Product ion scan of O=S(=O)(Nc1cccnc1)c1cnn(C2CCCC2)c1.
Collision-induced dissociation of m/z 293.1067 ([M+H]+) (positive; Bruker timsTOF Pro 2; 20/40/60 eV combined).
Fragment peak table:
high (> 30 %): 293.1074 [C13H17N4O2S+],94.0528 [C5H6N2+]
mid (5–30 %): 225.0448 [C8H9N4O2S+],157.0073 [C5H5N2O2S+],93.0450 [C5H5N2+],67.0418
low (≤ 5 %): 137.1081 [C8H13N2+],69.0451 [C3H5N2+]
CCS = 174.5
